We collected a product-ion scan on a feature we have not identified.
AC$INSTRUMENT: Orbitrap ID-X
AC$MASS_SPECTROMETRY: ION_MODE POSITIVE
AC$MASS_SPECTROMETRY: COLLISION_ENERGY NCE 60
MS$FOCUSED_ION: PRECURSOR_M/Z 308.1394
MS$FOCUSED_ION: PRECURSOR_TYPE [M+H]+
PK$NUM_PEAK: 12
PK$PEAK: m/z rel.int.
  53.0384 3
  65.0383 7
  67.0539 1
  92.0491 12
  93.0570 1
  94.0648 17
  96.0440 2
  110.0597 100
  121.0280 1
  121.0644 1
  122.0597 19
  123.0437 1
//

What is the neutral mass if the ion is [M+H]+? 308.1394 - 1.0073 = 307.1321 Da.
How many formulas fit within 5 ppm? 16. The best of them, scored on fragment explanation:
C18H17N3O2 +0.2 ppm, 100%
C9H19FN7O2P -0.2 ppm, 100%
C10H19ClFN7O -0.8 ppm, 100%
C8H15F2N9O2 +1.5 ppm, 100%
C15H18FN3O3 -3.6 ppm, 100%
Candidate C18H17N3O2 preferred (+0.2 ppm, RDBE 12); candidates such as C8H15F2N9O2 achieve the same coverage only with more heteroatom kinds.
Reading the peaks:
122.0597 C7H8NO+, loss of C11H10N2O
110.0597 C6H8NO+, loss of C12H10N2O
94.0648 C6H8N+, loss of C12H10N2O2
92.0491 C6H6N+, loss of C12H12N2O2
Substructures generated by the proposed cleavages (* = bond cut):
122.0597 *Cc1cccnc1OC
110.0597 *c1cccnc1OC
94.0648 *Cc1cccnc1*
92.0491 *Cc1cccnc1*
Matched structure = N-[(2-METHOXYPYRIDIN-3-YL)METHYL]-N-METHYLISOQUINOLINE-1-CARBOXAMIDE, C18H17N3O2, COc1ncccc1CN(C)C(=O)c1nccc2ccccc12
